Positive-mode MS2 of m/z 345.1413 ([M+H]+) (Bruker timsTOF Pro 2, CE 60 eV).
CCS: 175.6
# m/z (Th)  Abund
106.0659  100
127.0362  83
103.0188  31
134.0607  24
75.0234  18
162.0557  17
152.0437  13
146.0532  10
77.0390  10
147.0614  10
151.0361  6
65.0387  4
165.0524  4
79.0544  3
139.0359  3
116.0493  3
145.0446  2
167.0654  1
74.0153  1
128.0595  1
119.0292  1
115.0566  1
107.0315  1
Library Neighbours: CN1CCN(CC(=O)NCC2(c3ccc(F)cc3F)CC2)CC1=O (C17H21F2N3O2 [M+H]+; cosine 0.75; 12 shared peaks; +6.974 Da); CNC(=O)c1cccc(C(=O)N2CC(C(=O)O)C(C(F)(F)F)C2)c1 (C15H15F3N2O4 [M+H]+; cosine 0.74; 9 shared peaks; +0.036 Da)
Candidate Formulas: C11H20ClF3N6O (+0.3 ppm), C19H18F2N2O2 (+1.1 ppm), C11H25N2O8P (-2.4 ppm), C22H17FN2O (+4.5 ppm), C10H20N10S2 (+7.7 ppm); 70 CHNOPSFCl formulas within 10 ppm
Formula: C19H18F2N2O2
Fragments: 165.0524 C10H7F2+, 162.0557 C9H8NO2+, 152.0437 C9H6F2+, 151.0361 C9H5F2+, 127.0362 C7H5F2+, 79.0544 C6H7+, 77.0390 C6H5+, 75.0234 C6H3+
Smiles: CNC(=O)c1cccc(C(=O)N2CCCC2c2ccc(F)c(F)c2)c1
Name: 3-[2-(3,4-difluorophenyl)pyrrolidine-1-carbonyl]-N-methylbenzamide
